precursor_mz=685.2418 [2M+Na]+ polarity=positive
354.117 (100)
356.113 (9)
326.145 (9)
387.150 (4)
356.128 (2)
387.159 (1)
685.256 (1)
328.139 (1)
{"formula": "C16H18FN5S", "instrument": "Bruker timsTOF Pro 2", "collision_energy": "20 eV", "ccs": "243.7"}
